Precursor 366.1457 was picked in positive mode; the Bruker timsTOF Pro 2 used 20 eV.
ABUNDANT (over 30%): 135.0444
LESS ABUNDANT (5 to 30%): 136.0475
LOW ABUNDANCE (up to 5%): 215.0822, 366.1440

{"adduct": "[M+H]+", "candidate_formulas": "C13H16F5N7 (-0.9 ppm), C20H19N3O4 (+2.4 ppm), C14H21F2N3O6 (-3.9 ppm); 84 CHNOPSFCl formulas within 10 ppm", "formula": "C20H19N3O4", "precursor_ion": "C20H20N3O4+", "fragments": "135.0444 C8H7O2+", "rdbe": "13", "smiles": "O=C(CCCc1nc(-c2ccccc2)no1)NCc1ccc2c(c1)OCO2"}
